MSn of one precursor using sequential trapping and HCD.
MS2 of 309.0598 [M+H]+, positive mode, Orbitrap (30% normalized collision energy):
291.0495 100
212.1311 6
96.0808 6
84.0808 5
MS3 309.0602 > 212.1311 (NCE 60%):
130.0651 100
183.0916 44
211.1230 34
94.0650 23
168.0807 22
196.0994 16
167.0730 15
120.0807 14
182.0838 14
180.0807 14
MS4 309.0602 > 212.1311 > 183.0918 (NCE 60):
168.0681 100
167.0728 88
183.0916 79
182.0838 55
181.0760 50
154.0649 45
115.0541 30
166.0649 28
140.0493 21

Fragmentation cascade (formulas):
C14H18BrN2O+ -(BrH2O)-> C14H16N2+ -(C2H5)-> C12H11N2+
1. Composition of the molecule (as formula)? C14H17BrN2O
2. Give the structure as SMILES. C1CCN(C)C1C(O)c1c[nH]c2ccc(Br)cc12
